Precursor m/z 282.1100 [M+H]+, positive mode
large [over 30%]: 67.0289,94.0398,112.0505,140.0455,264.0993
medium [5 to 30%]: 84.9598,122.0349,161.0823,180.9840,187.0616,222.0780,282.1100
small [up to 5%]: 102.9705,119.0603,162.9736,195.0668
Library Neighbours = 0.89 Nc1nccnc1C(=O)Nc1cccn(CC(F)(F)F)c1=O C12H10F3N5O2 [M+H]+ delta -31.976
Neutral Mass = 281.1025
Candidate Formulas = C13H11N7O (+0.8 ppm), C12H21ClFNOS (+3.9 ppm), C12H15F4NO2 (-4.2 ppm); 14 CHNOPSFCl formulas within 5 ppm
Formula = C13H11N7O
Neutral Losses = H2O (water) to 264.0993
Smiles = Nc1nccnc1C(=O)Nc1ccccc1-c1ncn[nH]1
Instrument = Orbitrap ID-X
Collision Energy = NCE 20/30/60 merged
